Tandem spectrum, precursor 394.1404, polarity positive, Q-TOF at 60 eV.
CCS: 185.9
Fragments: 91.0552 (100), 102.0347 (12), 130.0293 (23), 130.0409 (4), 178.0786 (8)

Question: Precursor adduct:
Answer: [M+H]+
Question: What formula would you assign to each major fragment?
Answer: 130.0293 C8H4NO+, 91.0552 C7H7+
Question: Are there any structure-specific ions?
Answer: 91.0552 = benzyl/tropylium
Question: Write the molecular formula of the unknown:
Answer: C21H19N3O5
Question: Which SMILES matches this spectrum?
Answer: O=C(O)C1CN(C(=O)c2nn(Cc3ccccc3)c(=O)c3ccccc23)CCO1
